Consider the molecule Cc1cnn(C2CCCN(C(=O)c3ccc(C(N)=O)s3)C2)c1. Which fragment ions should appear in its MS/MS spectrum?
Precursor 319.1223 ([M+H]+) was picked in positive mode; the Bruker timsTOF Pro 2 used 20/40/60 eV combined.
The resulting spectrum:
over 30% at m/z 110.9903,153.9964,237.0699,319.1231.
5 to 30% at m/z 82.9949,155.9922.
up to 5% at m/z 142.0655,170.0602,192.1135,239.0668,302.0963.
CCS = 175.4
